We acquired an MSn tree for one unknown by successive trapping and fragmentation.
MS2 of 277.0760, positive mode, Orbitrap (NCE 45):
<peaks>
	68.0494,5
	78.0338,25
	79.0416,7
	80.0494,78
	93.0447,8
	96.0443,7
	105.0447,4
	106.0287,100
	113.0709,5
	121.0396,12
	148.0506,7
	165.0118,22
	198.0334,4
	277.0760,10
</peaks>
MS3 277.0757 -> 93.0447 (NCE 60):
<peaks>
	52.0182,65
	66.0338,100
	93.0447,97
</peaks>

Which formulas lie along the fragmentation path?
C12H13N4O2S+ -(C7H8N2O2S)-> C5H5N2+
Ionization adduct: [M+H]+
Anyone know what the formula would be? C12H12N4O2S
Annotation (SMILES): O=C(Nc1nnc(C2CCOC2)s1)c1cccnc1
